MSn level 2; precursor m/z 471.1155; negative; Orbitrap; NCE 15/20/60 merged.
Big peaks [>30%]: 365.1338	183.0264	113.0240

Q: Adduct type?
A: [M+Cl]-
Q: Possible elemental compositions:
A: C18H23F3N2O7 (+0.8 ppm), C21H22F6O3 (-2.8 ppm), C17H26F6N2S2 (+4.4 ppm); 123 CHNOPSFCl formulas within 5 ppm
Q: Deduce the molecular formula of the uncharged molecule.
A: C18H23F3N2O7
Q: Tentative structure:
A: OC1(C(F)(F)F)C(C(=O)OCC)C(c2cc(OC)c(OC)c(OC)c2)NC(=O)N1C
Q: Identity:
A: ethyl 6-hydroxy-1-methyl-2-oxo-6-(trifluoromethyl)-4-(3,4,5-trimethoxyphenyl)hexahydro-5-pyrimidinecarboxylate
